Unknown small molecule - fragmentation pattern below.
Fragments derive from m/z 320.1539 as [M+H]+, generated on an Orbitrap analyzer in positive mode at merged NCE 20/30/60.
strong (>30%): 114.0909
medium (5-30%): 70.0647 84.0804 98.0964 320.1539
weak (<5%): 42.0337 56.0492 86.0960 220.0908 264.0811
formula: C15H21N5OS
smiles: C(CN1CCOCC1)Sc1nnc(-c2ccc(C)cc2)n1N
